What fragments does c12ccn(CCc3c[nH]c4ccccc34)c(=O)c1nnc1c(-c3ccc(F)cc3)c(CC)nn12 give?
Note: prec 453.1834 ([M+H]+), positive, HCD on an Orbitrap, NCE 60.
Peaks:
- major (>30%): 144.0803
- moderate (5-30%): 117.0694	143.0726
- minor (<5%): 310.1094
